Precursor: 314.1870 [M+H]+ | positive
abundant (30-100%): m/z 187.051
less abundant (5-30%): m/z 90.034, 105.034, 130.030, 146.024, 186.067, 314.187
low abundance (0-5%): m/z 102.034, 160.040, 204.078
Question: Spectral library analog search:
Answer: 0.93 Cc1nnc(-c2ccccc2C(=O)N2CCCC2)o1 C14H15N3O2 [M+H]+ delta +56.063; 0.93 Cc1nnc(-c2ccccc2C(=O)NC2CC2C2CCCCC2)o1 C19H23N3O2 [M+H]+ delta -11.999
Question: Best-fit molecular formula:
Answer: C18H23N3O2
Question: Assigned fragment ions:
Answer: 187.051 C10H7N2O2+, 130.030 C8H4NO+, 90.034 C6H4N+
Question: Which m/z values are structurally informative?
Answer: 105.034 = benzoyl
Question: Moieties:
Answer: amide, benzene ring
Question: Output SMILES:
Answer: Cc1nnc(-c2ccccc2C(=O)NC2CCC(C)(C)CC2)o1
Question: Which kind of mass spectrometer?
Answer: Bruker timsTOF Pro 2
Question: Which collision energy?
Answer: stepped 20/40/60 eV
Question: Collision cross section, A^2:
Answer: 181.3
